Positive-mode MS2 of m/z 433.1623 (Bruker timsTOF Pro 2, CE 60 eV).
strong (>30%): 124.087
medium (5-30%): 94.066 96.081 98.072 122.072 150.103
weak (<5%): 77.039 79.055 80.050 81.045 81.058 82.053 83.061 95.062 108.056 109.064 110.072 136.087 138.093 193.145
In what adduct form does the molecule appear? [M+H]+. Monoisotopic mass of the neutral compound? 432.1544. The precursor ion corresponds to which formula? C20H23F2N6OS+. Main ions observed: 193.145 C10H17N4+, 124.087 C6H10N3+, 98.072 C4H8N3+, 96.081 C6H10N+. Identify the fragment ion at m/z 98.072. C4H8N3+. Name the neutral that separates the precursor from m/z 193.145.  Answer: C10H6F2N2OS. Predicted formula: C20H22F2N6OS. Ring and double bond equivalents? 12. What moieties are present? amide, tertiary amine, benzene ring, piperazine, imidazole, thiazole, aryl fluoride. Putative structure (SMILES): c1(-c2ccc(F)c(F)c2)csc(NC(=O)C(C)N2CCN(c3nccn3C)CC2)n1.
